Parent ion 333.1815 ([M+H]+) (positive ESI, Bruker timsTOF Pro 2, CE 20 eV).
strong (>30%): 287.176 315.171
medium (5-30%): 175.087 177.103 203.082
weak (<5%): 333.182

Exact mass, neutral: 332.1736
Neutral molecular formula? C18H24N2O4
Losses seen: H2O (water) to 315.171, CH2O2 (formic acid (or H2O + CO)) to 287.176
Propose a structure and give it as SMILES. CCC(CC)(CC(=O)Nc1ccc(N2CCCC2=O)cc1)C(=O)O
Identity: 2,2-diethyl-3-{[4-(2-oxopyrrolidin-1-yl)phenyl]carbamoyl}propanoic acid
